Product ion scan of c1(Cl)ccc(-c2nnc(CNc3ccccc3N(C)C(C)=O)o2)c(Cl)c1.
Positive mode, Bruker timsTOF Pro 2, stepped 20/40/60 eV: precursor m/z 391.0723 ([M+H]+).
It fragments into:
# Tall
119.0607 [C7H7N2+] 120.0684 [C7H8N2+] 135.0921 [C8H11N2+] 159.0920 [C10H11N2+] 177.1026 [C10H13N2O+] 228.9936 [C9H7Cl2N2O+] 373.0626 [C18H15Cl2N4O+]
# Medium
133.0765 [C8H9N2+] 147.0923 [C9H11N2+] 171.9721 202.0982
